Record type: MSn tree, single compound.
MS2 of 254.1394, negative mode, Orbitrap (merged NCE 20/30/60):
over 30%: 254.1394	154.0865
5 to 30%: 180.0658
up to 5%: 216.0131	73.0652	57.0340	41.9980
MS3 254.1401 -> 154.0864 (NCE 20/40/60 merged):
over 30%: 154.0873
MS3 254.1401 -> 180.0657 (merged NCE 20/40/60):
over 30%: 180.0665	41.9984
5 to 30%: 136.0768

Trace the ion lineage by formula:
C13H20NO4- -(C5H8O2)-> C8H12NO2-
C13H20NO4- -(C4H10O)-> C9H10NO3-
Adduct: [M-H]-
Formula: C13H21NO4
Smiles: CC(C)(C)OC(=O)N1CCC2(CC1)CC2C(=O)O
